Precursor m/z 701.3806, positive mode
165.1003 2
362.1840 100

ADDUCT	[2M+Na]+
NEUTRAL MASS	339.1947
FORMULA	C20H25N3O2
FRAGMENTS	362.1840 C20H25N3NaO2+
GROUPS	lactam, urea, benzene ring
SMILES	CCN1CCCN(C(=O)NCCc2cccc3ccccc23)CC1=O
INSTRUMENT	Bruker timsTOF Pro 2
COLLISION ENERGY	20/40/60 eV combined
CCS	259.3
